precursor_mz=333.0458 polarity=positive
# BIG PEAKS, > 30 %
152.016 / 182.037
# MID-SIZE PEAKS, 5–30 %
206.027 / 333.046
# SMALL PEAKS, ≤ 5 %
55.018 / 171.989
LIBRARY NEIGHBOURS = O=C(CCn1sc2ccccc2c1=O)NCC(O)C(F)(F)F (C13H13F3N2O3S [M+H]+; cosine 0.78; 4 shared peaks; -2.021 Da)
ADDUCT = [M+H]+
NEUTRAL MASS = 332.0386
FORMULA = C16H13ClN2O2S
SMILES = O=C(CCSc1nc2ccccc2o1)Nc1ccccc1Cl
INSTRUMENT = Orbitrap ID-X
COLLISION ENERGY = NCE 15
